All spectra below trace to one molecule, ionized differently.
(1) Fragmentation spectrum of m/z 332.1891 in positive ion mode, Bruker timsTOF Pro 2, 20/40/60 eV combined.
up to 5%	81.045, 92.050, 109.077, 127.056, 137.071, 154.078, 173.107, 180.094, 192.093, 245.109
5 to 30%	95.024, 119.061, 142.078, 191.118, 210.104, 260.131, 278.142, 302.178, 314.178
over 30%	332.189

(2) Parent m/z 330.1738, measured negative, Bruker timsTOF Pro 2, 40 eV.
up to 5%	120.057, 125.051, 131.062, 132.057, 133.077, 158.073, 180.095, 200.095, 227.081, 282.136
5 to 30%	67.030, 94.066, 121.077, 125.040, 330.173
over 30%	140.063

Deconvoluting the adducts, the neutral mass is 331.1818 from 332.1891 as [M+H]+; 331.1811 from 330.1738 as [M-H]-.
Question: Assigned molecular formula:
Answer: C17H22FN5O
Question: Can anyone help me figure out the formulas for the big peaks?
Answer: from the [M-H]- precursor, 158.073 C9H8N3-; 140.063 C6H7FN3-; 133.077 C8H9N2-; 121.077 C7H9N2-; 67.030 C3H3N2-
Question: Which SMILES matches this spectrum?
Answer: CCc1ncnc(NC2CCOC2c2ccnn2CC2CC2)c1F
